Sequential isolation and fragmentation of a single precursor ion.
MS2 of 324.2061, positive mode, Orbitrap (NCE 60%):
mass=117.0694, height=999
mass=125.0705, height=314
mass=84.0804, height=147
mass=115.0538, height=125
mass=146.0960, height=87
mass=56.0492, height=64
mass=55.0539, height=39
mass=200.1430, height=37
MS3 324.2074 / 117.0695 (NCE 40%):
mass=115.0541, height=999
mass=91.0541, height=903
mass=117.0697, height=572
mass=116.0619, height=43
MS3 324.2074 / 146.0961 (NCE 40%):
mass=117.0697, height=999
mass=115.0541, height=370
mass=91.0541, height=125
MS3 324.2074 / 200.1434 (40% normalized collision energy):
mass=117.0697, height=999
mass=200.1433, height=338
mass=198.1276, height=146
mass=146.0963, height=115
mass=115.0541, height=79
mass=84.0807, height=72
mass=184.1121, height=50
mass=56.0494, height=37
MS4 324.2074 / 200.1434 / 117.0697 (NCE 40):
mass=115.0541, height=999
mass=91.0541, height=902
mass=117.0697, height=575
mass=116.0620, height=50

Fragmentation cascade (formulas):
C20H26N3O+, minus C11H17N3O gives C9H9+
C20H26N3O+, minus C10H14N2O gives C10H12N+
C20H26N3O+, minus C6H8N2O gives C14H18N+, minus C5H9N gives C9H9+
ADDUCT	[M+H]+
FORMULA	C20H25N3O
SMILES	CCc1cnc(OC2CCN(C3Cc4ccccc4C3)CC2)nc1
